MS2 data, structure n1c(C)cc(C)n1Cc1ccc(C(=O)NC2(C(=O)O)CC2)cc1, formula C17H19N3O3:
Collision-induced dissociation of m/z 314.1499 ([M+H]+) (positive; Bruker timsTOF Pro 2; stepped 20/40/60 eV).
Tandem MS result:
89.0388 16
90.0467 63
117.0633 9
118.0418 100
127.0546 16
128.0623 30
129.0700 34
131.0741 10
144.0812 9
146.0969 31
172.0763 10
200.0709 27
213.1027 64
218.0819 40
314.1502 69
